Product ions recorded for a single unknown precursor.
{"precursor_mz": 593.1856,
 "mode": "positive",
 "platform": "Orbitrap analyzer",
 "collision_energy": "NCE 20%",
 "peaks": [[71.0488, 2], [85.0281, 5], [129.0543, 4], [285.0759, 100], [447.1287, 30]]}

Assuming [M+H]+, what neutral mass results? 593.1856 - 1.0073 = 592.1783 Da.
411 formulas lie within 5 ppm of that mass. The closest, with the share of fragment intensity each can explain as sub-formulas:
C34H34Cl2O5 0.0 ppm, 100%
C31H22F2N8O3 +0.1 ppm, 100%
C33H34ClO6P +0.3 ppm, 100%
C28H32O14 -1.5 ppm, 100%
Candidate C28H32O14 preferred (-1.5 ppm, RDBE 13); candidates such as C34H34Cl2O5 achieve the same coverage only with more heteroatom kinds.
Fragment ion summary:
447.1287 C22H23O10+, loss of an anhydro-deoxyhexose (C6H10O4)
285.0759 C16H13O5+, loss of C12H20O9
129.0543 C6H9O3+, loss of C22H24O11
85.0281 C4H5O2+, loss of C24H28O12
Confirmed: COc1ccc(-c2coc3cc(OC4OC(COC5OC(C)C(O)C(O)C5O)C(O)C(O)C4O)cc(O)c3c2=O)cc1 (C28H32O14).
Chemical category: Isoflavonoids / Isoflavonoid O-glycosides
